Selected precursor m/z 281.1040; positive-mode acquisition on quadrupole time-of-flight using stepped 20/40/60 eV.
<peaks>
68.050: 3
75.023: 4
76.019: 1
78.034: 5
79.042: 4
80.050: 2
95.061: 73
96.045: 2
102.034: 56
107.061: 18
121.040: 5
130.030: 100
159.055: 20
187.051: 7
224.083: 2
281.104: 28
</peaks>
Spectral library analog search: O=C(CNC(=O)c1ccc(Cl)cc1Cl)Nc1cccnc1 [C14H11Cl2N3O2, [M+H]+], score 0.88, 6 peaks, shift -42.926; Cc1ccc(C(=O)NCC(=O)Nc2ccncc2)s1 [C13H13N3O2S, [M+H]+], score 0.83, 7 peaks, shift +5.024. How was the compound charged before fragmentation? [M+H]+. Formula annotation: C15H12N4O2. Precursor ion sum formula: C15H13N4O2+. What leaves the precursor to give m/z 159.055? C6H6N2O. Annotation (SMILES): c1cc(C(=O)NCC(=O)Nc2cccnc2)ccc1C#N. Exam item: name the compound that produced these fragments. 2-[(4-cyanophenyl)formamido]-N-(pyridin-3-yl)acetamide.
